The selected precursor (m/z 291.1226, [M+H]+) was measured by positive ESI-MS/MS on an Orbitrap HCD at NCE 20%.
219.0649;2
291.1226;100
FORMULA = C16H18O5
SMILES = COc1c2c(cc3oc(C)cc(=O)c13)OC(C(C)(C)O)C2
NAME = 5-O-Methylvisamminol
